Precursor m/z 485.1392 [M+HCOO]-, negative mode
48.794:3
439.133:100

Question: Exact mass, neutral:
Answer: 440.1406
Question: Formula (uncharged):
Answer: C23H24N2O5S
Question: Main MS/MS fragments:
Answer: 439.133 C23H23N2O5S-
Question: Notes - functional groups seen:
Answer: amide, methoxy, aniline nitrogen, sulfonamide, benzene ring
Question: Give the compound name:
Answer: N-[4-[(2,5-dimethoxyphenyl)sulfamoyl]phenyl]-3-phenylpropanamide
Question: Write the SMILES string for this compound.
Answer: COc1ccc(OC)c(NS(=O)(=O)c2ccc(NC(=O)CCc3ccccc3)cc2)c1
Question: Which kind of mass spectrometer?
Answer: Orbitrap ID-X
Question: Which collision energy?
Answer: 20% (normalized)
